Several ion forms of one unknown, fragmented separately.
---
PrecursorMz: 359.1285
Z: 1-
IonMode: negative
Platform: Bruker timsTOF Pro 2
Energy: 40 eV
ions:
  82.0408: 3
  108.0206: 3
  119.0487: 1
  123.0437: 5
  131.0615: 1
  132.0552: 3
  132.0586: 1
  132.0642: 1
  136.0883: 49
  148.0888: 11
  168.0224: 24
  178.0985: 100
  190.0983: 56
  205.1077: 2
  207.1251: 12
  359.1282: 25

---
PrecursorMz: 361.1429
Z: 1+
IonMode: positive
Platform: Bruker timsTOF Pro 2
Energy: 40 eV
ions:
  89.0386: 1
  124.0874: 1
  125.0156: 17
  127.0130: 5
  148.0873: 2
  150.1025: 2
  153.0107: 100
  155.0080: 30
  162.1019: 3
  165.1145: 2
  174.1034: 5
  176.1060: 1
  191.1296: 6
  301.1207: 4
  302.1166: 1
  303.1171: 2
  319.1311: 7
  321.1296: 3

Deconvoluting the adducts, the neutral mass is 360.1358 from 359.1285 as [M-H]-; 360.1356 from 361.1429 as [M+H]+.
1. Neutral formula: C18H21ClN4O2
2. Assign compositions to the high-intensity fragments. from the [M-H]- precursor, 207.1251 C10H15N4O-, 190.0983 C10H12N3O-, 178.0985 C9H12N3O-, 168.0224 C8H7ClNO-, 136.0883 C7H10N3-
3. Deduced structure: c1(Cl)cc(C(=O)N2CCCC(c3n[nH]cc3NC(C)=O)C2)ccc1C
